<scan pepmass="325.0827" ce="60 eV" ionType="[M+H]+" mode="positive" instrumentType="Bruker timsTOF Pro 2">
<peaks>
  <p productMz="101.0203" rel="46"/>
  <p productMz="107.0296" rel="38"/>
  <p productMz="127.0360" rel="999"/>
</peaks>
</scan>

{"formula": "C15H14F2N2O2S", "smiles": "O=C1C(Sc2ncco2)CCCN1Cc1ccc(F)cc1F"}
